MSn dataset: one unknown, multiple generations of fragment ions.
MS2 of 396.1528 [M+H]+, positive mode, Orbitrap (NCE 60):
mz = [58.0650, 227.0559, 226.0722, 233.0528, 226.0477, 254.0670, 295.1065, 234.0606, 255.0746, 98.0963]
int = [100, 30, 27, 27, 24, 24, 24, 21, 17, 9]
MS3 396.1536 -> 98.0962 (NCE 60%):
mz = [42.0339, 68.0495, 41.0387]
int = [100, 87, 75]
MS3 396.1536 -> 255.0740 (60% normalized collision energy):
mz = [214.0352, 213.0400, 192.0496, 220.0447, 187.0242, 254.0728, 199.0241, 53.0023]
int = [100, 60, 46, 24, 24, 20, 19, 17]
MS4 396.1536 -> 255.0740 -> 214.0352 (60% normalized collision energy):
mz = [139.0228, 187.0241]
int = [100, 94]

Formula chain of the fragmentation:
C19H21F3N3O3+ -(C13H9F3N2O3)-> C6H12N+
C19H21F3N3O3+ -(C7H11NO2)-> C12H10F3N2O+ -(C3H5)-> C9H5F3N2O+
1. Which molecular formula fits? C19H20F3N3O3
2. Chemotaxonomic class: Quinolines and derivatives / Quinoline carboxylic acids
3. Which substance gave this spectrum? Orbifloxacin
4. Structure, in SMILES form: CC1CN(c2c(F)c(F)c3c(=O)c(C(=O)O)cn(C4CC4)c3c2F)CC(C)N1
